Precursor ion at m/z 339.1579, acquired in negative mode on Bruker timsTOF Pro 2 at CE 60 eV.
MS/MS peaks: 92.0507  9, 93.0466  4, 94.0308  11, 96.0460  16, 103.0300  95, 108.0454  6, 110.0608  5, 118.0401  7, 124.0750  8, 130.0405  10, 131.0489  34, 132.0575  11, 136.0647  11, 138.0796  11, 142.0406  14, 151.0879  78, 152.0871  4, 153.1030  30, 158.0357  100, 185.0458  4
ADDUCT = [M-H]-
FORMULA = C17H20N6O2
SMILES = CN1CC2C(CCCN2C(=O)Nc2cnn(-c3ccncc3)c2)C1=O
